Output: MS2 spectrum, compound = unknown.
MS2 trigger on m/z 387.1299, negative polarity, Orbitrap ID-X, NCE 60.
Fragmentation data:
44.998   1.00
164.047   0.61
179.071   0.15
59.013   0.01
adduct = [M+HCOO]-
neutral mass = 342.1315
fragments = 179.071 C10H11O3-, 164.047 C9H8O3-, 44.998 CHO2-
formula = C16H22O8
rdbe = 6
class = Organic oxygen compounds > Organooxygen compounds
name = Praeroside
smiles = CCC(=O)c1ccc(OC2OC(CO)C(O)C(O)C2O)c(OC)c1
